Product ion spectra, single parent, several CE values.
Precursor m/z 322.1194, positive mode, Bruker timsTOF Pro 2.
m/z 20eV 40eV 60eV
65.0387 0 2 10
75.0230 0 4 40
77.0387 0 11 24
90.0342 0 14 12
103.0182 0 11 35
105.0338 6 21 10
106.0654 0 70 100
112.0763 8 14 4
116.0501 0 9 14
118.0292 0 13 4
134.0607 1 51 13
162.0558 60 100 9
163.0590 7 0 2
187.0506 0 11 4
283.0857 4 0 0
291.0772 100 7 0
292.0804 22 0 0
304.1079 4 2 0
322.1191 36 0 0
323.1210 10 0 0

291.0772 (C17H11N2O3+) dominates at low energy and 106.0654 (C7H8N+) at high energy.
adduct: [M+H]+
fragments: 291.0772 C17H11N2O3+; 187.0506 C10H7N2O2+; 162.0558 C9H8NO2+; 134.0607 C8H8NO+; 118.0292 C7H4NO+; 116.0501 C8H6N+; 106.0654 C7H8N+; 105.0338 C7H5O+
formula: C18H15N3O3
smiles: CNC(=O)c1cccc(C(=O)Nc2cc(-c3ccccc3)on2)c1
